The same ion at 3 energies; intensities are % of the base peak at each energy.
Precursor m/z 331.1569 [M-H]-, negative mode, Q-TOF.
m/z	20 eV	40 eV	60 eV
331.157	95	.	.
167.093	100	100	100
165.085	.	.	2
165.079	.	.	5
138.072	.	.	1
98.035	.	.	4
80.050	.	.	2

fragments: 167.093 C7H11N4O-
formula: C17H21FN4O2
smiles: CC(CC(=O)N1CCCC(c2nc(=O)[nH][nH]2)C1)c1ccc(F)cc1
name: 5-{1-[3-(4-fluorophenyl)butanoyl]piperidin-3-yl}-2,3-dihydro-1H-1,2,4-triazol-3-one
